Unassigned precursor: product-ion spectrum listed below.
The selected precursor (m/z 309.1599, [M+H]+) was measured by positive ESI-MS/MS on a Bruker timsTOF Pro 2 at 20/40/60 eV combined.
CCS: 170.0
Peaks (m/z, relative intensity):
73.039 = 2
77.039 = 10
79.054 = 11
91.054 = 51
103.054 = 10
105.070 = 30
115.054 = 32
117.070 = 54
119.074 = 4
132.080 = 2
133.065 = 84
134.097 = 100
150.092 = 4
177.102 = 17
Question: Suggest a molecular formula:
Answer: C19H20N2O2
Question: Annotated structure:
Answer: O=C(NC1CC1c1ccccc1)NC1c2ccccc2CC1O
